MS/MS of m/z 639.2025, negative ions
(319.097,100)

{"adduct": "[2M-H]-", "neutral_mass": "320.1042", "formula": "C12H20N2O6S", "precursor_ion": "C24H39N4O12S2-", "instrument": "Bruker timsTOF Pro 2", "collision_energy": "20 eV", "ccs": "237.3"}
